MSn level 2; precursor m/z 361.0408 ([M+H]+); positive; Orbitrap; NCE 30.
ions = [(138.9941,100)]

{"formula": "C17H13ClN2O3S", "precursor_ion": "C17H14ClN2O3S+", "smiles": "CSc1nc2cc3c(cc2n1C(=O)c1cccc(Cl)c1)OCCO3"}
